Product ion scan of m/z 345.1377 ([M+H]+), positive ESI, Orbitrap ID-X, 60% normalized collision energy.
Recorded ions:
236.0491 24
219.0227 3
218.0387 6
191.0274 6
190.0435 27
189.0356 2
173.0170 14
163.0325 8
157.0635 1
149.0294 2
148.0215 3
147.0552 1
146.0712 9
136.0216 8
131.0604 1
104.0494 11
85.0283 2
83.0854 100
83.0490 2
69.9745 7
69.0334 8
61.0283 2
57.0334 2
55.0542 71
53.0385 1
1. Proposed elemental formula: C17H20N4O2S
2. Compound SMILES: NC(=O)c1nc(Nc2ccccc2)sc1NC(=O)C1CCCCC1
